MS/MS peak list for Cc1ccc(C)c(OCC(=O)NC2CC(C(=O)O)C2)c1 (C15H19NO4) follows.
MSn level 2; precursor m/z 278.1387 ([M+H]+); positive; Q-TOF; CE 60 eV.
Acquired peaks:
| m/z | rel. int. |
|---|---|
| 77.039 | 80 |
| 77.045 | 10 |
| 79.054 | 46 |
| 81.057 | 6 |
| 84.045 | 100 |
| 91.054 | 16 |
| 103.055 | 80 |
| 105.070 | 96 |
| 115.054 | 13 |
| 117.071 | 8 |
| 135.081 | 8 |
CCS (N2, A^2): 250.1
